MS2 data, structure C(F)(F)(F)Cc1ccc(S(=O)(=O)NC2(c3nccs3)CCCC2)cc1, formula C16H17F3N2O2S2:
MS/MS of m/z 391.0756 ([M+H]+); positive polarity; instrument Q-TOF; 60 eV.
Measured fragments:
strong (>30%): 86.006 [C3H4NS+] 152.054
medium (5-30%): 98.007 123.015 124.022 137.030 150.038
weak (<5%): 118.066 119.074 136.022
